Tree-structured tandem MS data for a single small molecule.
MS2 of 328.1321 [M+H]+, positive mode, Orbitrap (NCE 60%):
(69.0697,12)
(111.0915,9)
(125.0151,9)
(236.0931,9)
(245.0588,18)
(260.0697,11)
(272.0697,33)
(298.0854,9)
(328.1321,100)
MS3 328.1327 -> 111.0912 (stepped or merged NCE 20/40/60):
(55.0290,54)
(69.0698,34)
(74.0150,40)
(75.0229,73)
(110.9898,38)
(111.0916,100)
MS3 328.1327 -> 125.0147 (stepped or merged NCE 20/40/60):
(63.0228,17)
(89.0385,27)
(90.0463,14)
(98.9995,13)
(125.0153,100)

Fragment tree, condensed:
C17H19ClN5+ -(C10H13N5)-> C7H6Cl+
Q: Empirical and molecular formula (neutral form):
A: C17H18ClN5
Q: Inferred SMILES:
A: Cc1cc(Cl)ccc1-n1ncc2c(N3CCCCC3)ncnc21
